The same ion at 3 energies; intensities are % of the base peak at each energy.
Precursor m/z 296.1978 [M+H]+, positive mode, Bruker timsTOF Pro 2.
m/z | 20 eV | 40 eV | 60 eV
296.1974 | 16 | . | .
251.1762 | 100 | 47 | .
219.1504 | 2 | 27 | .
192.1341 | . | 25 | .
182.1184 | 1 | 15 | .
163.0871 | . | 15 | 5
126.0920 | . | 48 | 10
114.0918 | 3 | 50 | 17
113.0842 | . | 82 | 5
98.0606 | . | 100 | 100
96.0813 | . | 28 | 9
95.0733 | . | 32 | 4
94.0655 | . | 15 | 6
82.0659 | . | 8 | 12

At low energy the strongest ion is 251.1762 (C14H23N2O2+), but at high energy 98.0606 (C5H8NO+) outgrows it.
Q: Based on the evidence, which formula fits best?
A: C15H25N3O3
Q: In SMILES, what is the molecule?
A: COCC1(C(N)=O)CCCN1Cc1cc(C(C)(C)C)on1
